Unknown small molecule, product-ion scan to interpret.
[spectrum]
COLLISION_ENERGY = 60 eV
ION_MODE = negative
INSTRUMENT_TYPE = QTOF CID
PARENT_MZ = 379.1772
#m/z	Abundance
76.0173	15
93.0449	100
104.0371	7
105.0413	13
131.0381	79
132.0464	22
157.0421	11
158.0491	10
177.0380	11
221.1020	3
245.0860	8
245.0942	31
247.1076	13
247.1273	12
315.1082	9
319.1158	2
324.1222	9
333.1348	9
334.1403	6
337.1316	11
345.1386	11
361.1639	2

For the [M-H]- case the neutral comes to 379.1772 + 1.0073 = 380.1845 Da.
Accurate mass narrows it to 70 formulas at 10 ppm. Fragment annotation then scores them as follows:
C21H24N4O3 -1.0 ppm, 88%
C18H25FN4O4 -4.0 ppm, 82%
C19H29N2O4P -5.3 ppm, 85%
best_formula=C21H24N4O3 ppm_error=-1.0 rdbe=12
Fragment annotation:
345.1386 C20H17N4O2-, loss of CH6O
337.1316 C18H17N4O3-, loss of C3H6
245.0942 C13H13N2O3-, loss of C8H10N2
245.0860 C15H9N4-, loss of C6H14O3
158.0491 C9H6N2O-, loss of C12H17N2O2
157.0421 C9H5N2O-, loss of C12H18N2O2
132.0464 C8H6NO-, loss of C13H17N3O2
93.0449 C5H5N2-, loss of C16H18N2O3
These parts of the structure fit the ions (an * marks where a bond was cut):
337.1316 *Nc1ccc(C(=O)Nc2cc(C(=O)N3CCOCC3)ccc2C)cn1
245.0942 *C(=O)Nc1cc(C(=O)N2CCOCC2)ccc1C
93.0449 *Nc1ccc(*)cn1
Best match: c1(C)ccc(C(=O)N2CCOCC2)cc1NC(=O)c1ccc(NC2CC2)nc1 [C21H24N4O3]
